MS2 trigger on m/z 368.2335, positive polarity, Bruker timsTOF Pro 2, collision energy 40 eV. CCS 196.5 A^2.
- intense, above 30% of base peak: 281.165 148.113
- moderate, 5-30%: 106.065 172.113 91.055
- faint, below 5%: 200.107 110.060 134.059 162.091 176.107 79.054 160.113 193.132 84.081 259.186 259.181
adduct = [M+H]+
formula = C22H29N3O2
smiles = Cc1cnccc1OC1CCN(C(C(=O)NC(C)C)c2ccccc2)CC1
